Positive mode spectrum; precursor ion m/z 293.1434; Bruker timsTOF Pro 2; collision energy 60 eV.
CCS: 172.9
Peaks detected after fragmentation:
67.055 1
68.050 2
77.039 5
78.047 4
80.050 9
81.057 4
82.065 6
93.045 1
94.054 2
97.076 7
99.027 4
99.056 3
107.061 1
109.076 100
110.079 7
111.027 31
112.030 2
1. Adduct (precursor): [M+H]+
2. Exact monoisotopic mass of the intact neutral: 292.1358
3. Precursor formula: C14H21N4OS+
4. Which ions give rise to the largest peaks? 111.027 C6H7S+; 109.076 C6H9N2+; 99.027 C5H7S+; 97.076 C5H9N2+; 80.050 C5H6N+
5. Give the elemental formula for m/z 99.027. C5H7S+
6. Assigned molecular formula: C14H20N4OS
7. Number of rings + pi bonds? 7
8. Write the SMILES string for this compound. Cc1csc(CNC(=O)N(C)Cc2cnn(C)c2C)c1
